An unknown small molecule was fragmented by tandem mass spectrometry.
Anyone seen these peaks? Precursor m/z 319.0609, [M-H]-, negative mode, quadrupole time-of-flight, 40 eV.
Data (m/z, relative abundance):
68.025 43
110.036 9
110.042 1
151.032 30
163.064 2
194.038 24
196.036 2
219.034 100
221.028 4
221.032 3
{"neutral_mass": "320.0676", "formula": "C14H13ClN4O3", "groups": "carboxylic acid; amide; benzene ring; aryl chloride", "smiles": "O=C(O)Cn1cnc(NC(=O)C2CC2c2ccccc2Cl)n1"}
